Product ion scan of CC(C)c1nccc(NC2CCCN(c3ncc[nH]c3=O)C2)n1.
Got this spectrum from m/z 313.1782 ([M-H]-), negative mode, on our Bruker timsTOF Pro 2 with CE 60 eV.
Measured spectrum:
| mz | rel. int. |
| :--- | :--- |
| 81.0338 | 41 |
| 82.0175 | 8 |
| 83.0251 | 29 |
| 92.0260 | 8 |
| 107.0492 | 2 |
| 109.0282 | 36 |
| 110.0362 | 30 |
| 121.0641 | 4 |
| 136.0880 | 100 |
| 150.1035 | 5 |
